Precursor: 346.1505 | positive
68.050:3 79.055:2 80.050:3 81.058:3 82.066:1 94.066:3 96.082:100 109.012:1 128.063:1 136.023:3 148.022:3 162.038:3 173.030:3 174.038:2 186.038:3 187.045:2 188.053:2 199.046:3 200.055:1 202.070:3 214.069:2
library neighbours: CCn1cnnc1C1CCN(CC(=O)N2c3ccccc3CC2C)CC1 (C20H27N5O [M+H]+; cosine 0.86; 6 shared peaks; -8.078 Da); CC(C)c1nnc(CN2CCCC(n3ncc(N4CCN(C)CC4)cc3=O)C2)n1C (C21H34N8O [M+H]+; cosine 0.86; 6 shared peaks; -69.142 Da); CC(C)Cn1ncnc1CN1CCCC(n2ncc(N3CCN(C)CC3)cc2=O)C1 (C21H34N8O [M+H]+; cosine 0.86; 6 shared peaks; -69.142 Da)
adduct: [M+H]+
candidate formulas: C18H26Cl2FN (+1.7 ppm), C17H20FN5S (+2.5 ppm), C11H25ClFN5O2S (+8.9 ppm); 54 CHNOPSFCl formulas within 10 ppm
formula: C17H20FN5S
smiles: FCCn1ncnc1CN1CCCCC1c1nc2ccccc2s1
instrument: Bruker timsTOF Pro 2
collision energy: 60 eV
ccs: 176.9
